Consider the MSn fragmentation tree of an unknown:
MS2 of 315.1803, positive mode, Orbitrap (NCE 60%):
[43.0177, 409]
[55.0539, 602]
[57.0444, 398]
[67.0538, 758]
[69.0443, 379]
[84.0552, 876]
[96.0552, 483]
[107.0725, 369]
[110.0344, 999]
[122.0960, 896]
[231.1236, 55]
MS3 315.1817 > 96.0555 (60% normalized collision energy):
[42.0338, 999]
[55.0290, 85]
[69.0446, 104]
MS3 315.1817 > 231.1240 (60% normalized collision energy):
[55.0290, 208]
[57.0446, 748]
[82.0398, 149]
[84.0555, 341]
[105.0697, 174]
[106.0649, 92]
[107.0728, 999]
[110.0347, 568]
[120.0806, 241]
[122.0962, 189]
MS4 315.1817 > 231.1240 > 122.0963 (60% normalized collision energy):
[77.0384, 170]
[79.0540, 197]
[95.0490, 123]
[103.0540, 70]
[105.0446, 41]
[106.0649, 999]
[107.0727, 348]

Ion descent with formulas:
C17H23N4O2+ -(C13H17NO2)-> C4H6N3+
C17H23N4O2+ -(C5H8O)-> C12H15N4O+ -(C4H3N3O)-> C8H12N+
{"adduct": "[M+H]+", "formula": "C17H22N4O2", "smiles": "Cc1ccc(NC(=O)Nc2cnn(C3CCOCC3)c2)cc1C"}
